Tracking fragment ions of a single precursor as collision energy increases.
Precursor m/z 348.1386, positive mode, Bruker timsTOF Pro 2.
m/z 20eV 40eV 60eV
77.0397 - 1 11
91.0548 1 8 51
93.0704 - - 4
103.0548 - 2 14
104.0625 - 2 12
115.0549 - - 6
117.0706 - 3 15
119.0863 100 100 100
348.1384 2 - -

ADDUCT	[M+H]+
FRAGMENTS	119.0863 C9H11+, 117.0706 C9H9+, 104.0625 C8H8+, 103.0548 C8H7+, 91.0548 C7H7+, 77.0397 C6H5+
FORMULA	C17H21N3O3S
SMILES	Cc1cccc(C)c1CN(C)C(=O)Nc1cc(S(C)(=O)=O)ccn1
